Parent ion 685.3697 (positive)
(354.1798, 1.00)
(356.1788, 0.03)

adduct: [2M+Na]+
formula: C18H25N3O3
fragments: 354.1798 C18H25N3NaO3+
instrument: Bruker timsTOF Pro 2
collision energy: 20/40/60 eV combined
ccs: 251.2
